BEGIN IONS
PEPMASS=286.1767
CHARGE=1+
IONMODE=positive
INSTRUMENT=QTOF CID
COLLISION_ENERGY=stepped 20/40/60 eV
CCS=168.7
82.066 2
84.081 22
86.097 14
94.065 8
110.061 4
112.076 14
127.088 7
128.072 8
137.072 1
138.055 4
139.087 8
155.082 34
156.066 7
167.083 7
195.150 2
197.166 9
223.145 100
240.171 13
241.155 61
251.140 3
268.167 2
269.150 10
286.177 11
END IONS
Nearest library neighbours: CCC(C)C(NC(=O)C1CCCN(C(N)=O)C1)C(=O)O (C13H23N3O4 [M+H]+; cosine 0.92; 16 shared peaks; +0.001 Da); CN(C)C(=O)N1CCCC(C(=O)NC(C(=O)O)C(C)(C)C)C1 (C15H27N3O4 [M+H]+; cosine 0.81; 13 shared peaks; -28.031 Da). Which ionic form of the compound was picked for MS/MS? [M+H]+. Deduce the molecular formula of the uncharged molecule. C13H23N3O4. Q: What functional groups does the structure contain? carboxylic acid; amide; urea; piperidine. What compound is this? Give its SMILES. CC(C)CC(NC(=O)C1CCCN(C(N)=O)C1)C(=O)O. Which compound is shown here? (2S)-2-[(1-carbamoylpiperidin-3-yl)formamido]-4-methylpentanoic acid.
